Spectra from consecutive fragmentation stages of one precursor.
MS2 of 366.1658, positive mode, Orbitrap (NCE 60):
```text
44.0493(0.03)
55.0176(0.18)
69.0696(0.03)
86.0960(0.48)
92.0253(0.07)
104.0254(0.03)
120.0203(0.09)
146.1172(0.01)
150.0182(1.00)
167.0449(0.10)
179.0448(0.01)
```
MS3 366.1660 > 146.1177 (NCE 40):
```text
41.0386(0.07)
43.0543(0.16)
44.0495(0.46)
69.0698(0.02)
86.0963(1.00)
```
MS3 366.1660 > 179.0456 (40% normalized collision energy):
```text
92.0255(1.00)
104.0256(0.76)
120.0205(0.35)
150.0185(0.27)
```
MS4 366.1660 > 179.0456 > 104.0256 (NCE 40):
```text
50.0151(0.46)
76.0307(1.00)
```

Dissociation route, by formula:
C17H24N3O6+ -(C10H8N2O4)-> C7H16NO2+
C17H24N3O6+ -(C9H17NO3)-> C8H7N2O3+ -(CH3N2O2)-> C7H4O+
Adduct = [M+H]+
Formula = C17H23N3O6
Smiles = COC(=O)C(CC(C)C)NC(=O)CCNC(=O)c1ccc([N+](=O)[O-])cc1
